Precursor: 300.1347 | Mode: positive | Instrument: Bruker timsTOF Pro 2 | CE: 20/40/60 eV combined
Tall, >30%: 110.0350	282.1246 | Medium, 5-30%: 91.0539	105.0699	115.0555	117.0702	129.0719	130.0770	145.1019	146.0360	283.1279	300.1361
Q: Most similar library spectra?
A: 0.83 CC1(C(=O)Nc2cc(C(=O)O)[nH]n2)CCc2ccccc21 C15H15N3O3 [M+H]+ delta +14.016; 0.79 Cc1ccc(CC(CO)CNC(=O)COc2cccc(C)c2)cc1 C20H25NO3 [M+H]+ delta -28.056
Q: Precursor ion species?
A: [M+H]+
Q: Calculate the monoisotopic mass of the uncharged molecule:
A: 299.1270
Q: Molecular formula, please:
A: C16H17N3O3
Q: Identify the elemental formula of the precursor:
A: C16H18N3O3+
Q: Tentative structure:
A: CC1(c2ccccc2)CC(C(=O)Nc2cc(C(=O)O)[nH]n2)C1
